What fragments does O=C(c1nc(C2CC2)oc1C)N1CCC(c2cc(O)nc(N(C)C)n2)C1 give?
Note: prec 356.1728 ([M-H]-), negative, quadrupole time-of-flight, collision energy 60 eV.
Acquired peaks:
m/z,Relative,Ion
121.041,0.05,C6H5N2O-
151.074,0.06,
162.068,0.04,C8H8N3O-
164.082,1.00,C8H10N3O-
164.113,0.03,
178.099,0.14,C9H12N3O-
205.109,0.03,C10H13N4O-
207.123,0.43,
Ion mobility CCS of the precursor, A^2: 197.9
